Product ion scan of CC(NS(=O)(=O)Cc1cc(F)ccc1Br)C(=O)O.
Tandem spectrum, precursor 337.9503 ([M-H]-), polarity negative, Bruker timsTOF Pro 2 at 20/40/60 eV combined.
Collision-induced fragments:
78.920 618 Br-
78.974 29 HNO2S-
88.041 227 C3H6NO2-
186.003 24 C7H5FNO2S-
186.956 873 C7H5BrF-
250.918 226 C7H5BrFO2S-
255.979 21
257.993 277
265.929 262 C7H6BrFNO2S-
337.951 999 C10H10BrFNO4S-
Ion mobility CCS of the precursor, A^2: 159.1
